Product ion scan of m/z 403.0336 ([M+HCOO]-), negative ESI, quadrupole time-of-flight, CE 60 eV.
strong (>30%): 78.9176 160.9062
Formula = C14H19BrN2O2S
Smiles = C1(C)(C2CC2)CN(C(=O)NCc2ccc(Br)s2)CCO1
